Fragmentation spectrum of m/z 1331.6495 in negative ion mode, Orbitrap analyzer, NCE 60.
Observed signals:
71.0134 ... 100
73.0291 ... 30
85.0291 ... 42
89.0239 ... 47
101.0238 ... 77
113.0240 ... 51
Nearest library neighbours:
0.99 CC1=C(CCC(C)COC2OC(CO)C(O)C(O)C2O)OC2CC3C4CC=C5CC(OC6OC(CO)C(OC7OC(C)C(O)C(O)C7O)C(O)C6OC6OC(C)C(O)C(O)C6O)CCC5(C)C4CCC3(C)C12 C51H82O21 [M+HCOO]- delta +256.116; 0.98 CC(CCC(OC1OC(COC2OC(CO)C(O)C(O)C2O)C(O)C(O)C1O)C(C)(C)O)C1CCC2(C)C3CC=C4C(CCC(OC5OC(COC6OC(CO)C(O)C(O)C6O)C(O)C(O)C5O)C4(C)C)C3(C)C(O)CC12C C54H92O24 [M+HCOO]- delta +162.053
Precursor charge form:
[M+HCOO]-
Which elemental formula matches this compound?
C60H102O29
Chemotaxonomic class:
Lipids and lipid-like molecules > Steroids and steroid derivatives > Steroidal glycosides
Biosynthetic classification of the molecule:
Terpenoids / Triterpenoids
Structural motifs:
alcohol; glycoside; steroid-type tetracycle
Compound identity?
Mogroside V
Translate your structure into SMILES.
CC(CCC(OC1OC(COC2OC(CO)C(O)C(O)C2O)C(O)C(O)C1OC1OC(CO)C(O)C(O)C1O)C(C)(C)O)C1CCC2(C)C3CC=C4C(CCC(OC5OC(COC6OC(CO)C(O)C(O)C6O)C(O)C(O)C5O)C4(C)C)C3(C)C(O)CC12C
State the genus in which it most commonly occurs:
Siraitia
